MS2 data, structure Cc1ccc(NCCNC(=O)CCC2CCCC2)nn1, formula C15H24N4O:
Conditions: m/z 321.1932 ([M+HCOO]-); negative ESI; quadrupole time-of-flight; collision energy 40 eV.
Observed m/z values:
(93.0460 5) (108.0563 50) (134.0735 9) (151.0984 100) (275.1849 5)
Ion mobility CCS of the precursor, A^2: 182.0
